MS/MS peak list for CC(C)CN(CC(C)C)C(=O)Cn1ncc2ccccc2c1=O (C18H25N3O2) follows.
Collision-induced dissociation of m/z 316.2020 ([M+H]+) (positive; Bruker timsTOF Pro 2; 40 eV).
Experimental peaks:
Big peaks [above 30% of base peak]: [159.0560 [C9H7N2O+]]
Mid-size peaks [5-30%]: [132.0450]
Small peaks [below 5%]: [130.1594 [C8H20N+]]
Ion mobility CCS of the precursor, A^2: 174.3
